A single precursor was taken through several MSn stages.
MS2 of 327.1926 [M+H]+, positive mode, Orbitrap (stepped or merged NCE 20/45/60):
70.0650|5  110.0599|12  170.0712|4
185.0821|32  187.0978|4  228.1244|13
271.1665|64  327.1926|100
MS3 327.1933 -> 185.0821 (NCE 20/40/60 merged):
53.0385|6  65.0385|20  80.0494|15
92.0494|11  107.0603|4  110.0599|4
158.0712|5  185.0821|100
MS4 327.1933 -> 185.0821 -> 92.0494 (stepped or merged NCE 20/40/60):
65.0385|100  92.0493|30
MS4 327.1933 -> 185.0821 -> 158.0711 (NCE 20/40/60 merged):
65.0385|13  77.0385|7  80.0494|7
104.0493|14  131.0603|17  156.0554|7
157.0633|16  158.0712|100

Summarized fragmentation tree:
C17H23N6O+ -(C7H14N2O)-> C10H9N4+ -(C4H3N3)-> C6H6N+
C17H23N6O+ -(C7H14N2O)-> C10H9N4+ -(CHN)-> C9H8N3+
Which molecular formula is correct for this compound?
C17H22N6O
Translate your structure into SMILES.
CCC(=O)N1CCN(c2ccc(Nc3cccc(C)n3)nn2)CC1
